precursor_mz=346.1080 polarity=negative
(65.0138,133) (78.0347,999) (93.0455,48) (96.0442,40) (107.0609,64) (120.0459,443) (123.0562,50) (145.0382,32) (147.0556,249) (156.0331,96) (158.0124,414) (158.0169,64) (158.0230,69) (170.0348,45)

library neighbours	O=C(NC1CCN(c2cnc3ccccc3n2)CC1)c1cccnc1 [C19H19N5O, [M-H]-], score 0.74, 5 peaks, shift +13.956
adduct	[M-H]-
formula	C16H18ClN5O2
rdbe	10
smiles	Cn1ncc(N2CCC(NC(=O)c3cccnc3)CC2)c(Cl)c1=O
instrument	Bruker timsTOF Pro 2
collision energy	60 eV
ccs	185.8
